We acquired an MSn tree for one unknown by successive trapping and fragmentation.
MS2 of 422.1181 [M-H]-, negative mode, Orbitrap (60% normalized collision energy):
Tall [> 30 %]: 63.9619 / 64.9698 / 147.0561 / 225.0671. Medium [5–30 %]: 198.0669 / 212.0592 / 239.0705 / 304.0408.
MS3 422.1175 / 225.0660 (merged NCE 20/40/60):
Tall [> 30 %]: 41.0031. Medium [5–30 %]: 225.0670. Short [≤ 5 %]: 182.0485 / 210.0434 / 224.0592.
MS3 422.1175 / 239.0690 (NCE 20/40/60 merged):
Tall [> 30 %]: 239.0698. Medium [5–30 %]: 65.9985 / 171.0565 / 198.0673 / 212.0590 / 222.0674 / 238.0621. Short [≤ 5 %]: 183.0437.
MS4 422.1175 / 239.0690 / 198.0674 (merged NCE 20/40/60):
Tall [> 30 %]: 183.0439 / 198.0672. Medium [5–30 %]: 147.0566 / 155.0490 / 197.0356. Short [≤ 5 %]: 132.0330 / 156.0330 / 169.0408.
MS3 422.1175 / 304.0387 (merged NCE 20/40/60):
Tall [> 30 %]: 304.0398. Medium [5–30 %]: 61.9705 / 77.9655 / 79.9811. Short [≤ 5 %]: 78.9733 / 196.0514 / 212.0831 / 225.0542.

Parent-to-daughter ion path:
C22H20N3O4S-, minus C9H11NO2S gives C13H9N2O2-
C22H20N3O4S-, minus C9H10 gives C13H10N3O4S-
Formula	C22H21N3O4S
Smiles	c1ccnc2c1Oc1ccc(S(=O)(=O)NCc3ccc(C)c(C)c3)cc1C(=O)N2C
